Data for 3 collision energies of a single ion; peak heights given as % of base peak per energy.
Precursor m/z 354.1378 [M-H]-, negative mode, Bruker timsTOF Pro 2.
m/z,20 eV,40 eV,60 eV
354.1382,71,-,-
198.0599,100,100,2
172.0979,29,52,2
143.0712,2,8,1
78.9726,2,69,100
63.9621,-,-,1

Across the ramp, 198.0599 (C9H12NO2S-) is the base peak at the low end and 78.9726 (HNO2S-) at the high end.
formula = C17H25NO5S
smiles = CCc1ccc(CS(=O)(=O)NCC(C(=O)O)C2CCOCC2)cc1
name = 3-[(4-ethylphenyl)methanesulfonamido]-2-(oxan-4-yl)propanoic acid
